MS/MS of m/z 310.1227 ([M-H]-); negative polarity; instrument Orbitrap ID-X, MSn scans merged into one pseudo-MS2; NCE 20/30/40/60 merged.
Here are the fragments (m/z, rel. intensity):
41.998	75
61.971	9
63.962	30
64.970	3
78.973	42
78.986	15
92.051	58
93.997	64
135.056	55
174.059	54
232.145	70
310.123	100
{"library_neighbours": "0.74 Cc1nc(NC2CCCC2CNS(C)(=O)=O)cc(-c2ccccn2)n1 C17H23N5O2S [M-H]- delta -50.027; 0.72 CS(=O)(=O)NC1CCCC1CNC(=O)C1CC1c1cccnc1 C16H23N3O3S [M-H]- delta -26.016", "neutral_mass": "311.1304", "formula": "C14H21N3O3S", "smiles": "S(C)(=O)(=O)N1CCC(CNC(=O)c2cccnc2C)CC1"}
